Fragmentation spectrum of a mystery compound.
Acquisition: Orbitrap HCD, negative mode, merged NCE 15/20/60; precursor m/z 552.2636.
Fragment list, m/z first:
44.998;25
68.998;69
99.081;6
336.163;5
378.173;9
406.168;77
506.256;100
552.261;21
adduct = [M+HCOO]-
neutral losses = CH2O2 (formic acid from the adduct) to 506.256
formula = C27H41NO6S
smiles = CC(=Cc1csc(C)n1)C1CC2OC2(C)CCCC(C)C(O)C(C)C(=O)C(C)(C)C(O)CC(=O)O1
name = Epothilone B
